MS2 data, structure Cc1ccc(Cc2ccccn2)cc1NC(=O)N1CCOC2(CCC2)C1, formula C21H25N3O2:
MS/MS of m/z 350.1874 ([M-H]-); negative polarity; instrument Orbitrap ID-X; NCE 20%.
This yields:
Major, 30-100%: m/z 350.188 [C21H24N3O2-]; 254.049; 126.092 [C7H12NO-]
Moderate, 5-30%: m/z 223.088 [C14H11N2O-]; 108.081 [C7H10N-]; 57.034 [C3H5O-]
Minor, 0-5%: m/z 197.108 [C13H13N2-]; 69.034 [C4H5O-]
